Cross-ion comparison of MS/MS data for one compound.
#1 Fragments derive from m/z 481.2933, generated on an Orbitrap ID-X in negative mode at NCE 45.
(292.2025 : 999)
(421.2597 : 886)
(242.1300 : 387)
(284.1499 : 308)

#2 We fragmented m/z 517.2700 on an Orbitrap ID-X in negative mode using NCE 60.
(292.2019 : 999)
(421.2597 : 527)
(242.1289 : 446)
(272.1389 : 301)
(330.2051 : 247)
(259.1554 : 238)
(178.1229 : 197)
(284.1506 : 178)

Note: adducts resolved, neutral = 482.3006 from 481.2933 as [M-H]-; 482.3006 from 517.2700 as [M+Cl]-.
Molecular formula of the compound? C26H38N6O3. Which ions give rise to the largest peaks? from the [M+Cl]- precursor, 421.2597 C25H33N4O2-; 292.2019 C16H26N3O2-; 259.1554 C14H19N4O-; 242.1289 C14H16N3O-; 178.1229 C11H16NO-. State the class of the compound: Amino acids, peptides, and analogues. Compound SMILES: NC(=O)C(Cc1ccccc1)NC(=O)C(CCCN=C(N)N)NC(=O)C12CC3CC(CC(C3)C1)C2.
